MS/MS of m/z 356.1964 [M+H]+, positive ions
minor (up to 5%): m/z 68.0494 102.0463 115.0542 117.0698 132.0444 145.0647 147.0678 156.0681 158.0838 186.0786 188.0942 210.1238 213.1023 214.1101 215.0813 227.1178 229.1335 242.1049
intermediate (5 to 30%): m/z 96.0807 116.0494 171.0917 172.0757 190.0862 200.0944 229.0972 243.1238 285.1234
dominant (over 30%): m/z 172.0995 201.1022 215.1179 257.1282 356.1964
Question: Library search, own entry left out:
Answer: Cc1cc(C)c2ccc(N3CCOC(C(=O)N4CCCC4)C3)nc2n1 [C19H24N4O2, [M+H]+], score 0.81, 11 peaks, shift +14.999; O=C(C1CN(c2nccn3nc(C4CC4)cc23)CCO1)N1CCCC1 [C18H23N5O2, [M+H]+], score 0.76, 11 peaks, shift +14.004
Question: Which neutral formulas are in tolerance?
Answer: C10H23F2N9O3 (-0.2 ppm), C15H26ClN7O (+1.1 ppm), C20H25N3O3 (-1.3 ppm); 21 CHNOPSFCl formulas within 5 ppm
Question: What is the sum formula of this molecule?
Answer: C20H25N3O3
Question: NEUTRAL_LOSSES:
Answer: C4H9N (pyrrolidine) to 285.1234
Question: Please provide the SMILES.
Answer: COc1ccc2c(C)cc(N3CCOC(C(=O)N4CCCC4)C3)nc2c1
Question: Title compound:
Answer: 7-methoxy-4-methyl-2-[2-(pyrrolidine-1-carbonyl)morpholin-4-yl]quinoline
Question: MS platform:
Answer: Orbitrap ID-X, MSn scans merged into one pseudo-MS2
Question: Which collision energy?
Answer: stepped or merged NCE 20/40/45/60
